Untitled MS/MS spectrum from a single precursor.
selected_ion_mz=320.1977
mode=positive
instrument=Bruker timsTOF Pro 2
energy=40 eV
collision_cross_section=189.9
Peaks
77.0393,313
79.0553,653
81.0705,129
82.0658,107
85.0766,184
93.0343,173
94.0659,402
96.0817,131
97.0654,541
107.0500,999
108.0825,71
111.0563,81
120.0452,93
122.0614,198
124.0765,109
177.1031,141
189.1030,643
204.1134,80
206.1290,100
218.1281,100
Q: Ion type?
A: [M+H]+
Q: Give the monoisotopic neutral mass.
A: 319.1896
Q: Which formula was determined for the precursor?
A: C17H26N3O3+
Q: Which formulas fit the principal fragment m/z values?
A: 189.1030 C11H13N2O+; 107.0500 C7H7O+; 79.0553 C6H7+
Q: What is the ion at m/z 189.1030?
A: C11H13N2O+
Q: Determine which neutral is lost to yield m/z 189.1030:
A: C6H13NO2
Q: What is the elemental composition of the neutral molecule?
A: C17H25N3O3
Q: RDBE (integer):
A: 7
Q: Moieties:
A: alcohol, secondary amine
Q: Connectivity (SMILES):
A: OC1CC(c2nc(C3CC3)no2)CC1CNCC1=CCCOC1
